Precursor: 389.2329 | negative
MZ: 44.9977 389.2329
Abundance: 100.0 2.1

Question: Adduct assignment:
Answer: [M+HCOO]-
Question: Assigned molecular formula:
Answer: C22H32O3
Question: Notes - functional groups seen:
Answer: ketone, alcohol, steroid-type tetracycle
Question: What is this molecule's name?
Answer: medrysone
Question: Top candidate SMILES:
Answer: C1CC(=O)C=C2C(C)CC3C(C(O)CC4(C)C(C(C)=O)CCC34)C12C
Question: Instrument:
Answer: Orbitrap ID-X
Question: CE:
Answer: NCE 15
